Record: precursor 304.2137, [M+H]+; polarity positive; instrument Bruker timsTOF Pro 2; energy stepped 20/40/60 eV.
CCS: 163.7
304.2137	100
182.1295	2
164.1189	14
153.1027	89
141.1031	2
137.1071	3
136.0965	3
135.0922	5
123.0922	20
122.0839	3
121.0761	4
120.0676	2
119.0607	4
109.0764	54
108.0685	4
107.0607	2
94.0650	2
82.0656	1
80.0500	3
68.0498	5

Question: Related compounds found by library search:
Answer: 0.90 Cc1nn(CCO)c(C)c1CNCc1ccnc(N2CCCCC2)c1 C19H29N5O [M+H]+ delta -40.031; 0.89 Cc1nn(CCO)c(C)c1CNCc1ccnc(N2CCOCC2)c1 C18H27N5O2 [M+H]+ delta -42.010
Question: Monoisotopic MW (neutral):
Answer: 303.2059
Question: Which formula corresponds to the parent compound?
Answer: C16H25N5O
Question: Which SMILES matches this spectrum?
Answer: Cc1nn(CCO)c(C)c1CNCc1ccnc(N(C)C)c1
